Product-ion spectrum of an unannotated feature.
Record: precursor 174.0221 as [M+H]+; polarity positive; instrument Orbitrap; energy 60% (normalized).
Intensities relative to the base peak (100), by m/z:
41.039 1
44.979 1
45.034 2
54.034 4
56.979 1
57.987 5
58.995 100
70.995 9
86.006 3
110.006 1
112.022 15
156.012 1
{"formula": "C6H7NO3S", "smiles": "CC(O)c1ncc(C(=O)O)s1", "name": "2-(1-hydroxyethyl)-1,3-thiazole-5-carboxylic acid"}
